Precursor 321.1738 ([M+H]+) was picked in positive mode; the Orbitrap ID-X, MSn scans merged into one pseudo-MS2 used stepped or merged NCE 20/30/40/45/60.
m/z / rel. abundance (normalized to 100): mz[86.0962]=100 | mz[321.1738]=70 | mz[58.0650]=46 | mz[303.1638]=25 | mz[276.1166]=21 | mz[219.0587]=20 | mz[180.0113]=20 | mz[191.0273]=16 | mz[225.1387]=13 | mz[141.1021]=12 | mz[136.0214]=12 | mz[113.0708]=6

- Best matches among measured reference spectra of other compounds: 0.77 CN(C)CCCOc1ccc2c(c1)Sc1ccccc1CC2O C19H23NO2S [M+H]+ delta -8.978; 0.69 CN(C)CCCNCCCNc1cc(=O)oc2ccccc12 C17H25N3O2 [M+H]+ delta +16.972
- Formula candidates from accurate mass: C16H24N4OS (-1.7 ppm), C11H24F4N4S (+2.3 ppm), C9H21FN10S (+3.1 ppm), C17H25N2O2P (+3.6 ppm), C8H23ClF2N8O (+4.3 ppm); 13 CHNOPSFCl formulas within 5 ppm
- Elemental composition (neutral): C16H24N4OS
- Ion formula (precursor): C16H25N4OS+
- Product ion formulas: 303.1638 C16H23N4S+; 86.0962 C5H12N+; 58.0650 C3H8N+
- SMILES: CN(C)CCCNCCCNC(=O)c1nc2ccccc2s1
